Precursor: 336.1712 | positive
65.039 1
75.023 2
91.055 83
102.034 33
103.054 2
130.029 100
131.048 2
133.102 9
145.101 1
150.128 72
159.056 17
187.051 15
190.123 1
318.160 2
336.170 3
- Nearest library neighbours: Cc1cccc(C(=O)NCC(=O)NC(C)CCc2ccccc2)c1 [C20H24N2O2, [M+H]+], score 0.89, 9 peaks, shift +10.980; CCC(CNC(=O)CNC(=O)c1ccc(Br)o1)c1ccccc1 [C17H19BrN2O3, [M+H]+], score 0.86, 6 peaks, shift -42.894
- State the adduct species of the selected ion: [M+H]+
- Deduce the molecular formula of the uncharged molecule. C20H21N3O2
- Characteristic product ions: 91.055 = benzyl/tropylium
- Equivalents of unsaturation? 12
- What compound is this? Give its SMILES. CC(CCc1ccccc1)NC(=O)CNC(=O)c1ccc(C#N)cc1
- Instrument: Bruker timsTOF Pro 2
- Which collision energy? 20/40/60 eV combined
- Collision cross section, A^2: 184.3
